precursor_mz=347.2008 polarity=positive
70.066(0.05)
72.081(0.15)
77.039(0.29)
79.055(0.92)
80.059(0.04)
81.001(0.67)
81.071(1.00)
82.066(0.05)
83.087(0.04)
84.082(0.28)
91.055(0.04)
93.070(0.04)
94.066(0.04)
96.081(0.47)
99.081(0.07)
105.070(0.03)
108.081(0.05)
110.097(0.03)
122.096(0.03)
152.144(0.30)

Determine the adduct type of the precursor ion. [M+H]+
Composition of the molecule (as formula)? C16H30N2O4S
Product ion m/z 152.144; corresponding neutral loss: C6H13NO4S
Give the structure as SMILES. S(C)(=O)(=O)CCC(C)NC(=O)N1CC(C)(C)OC2(CCCC2)C1
Instrument: Bruker timsTOF Pro 2
Energy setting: 60 eV
Collision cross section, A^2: 184.4
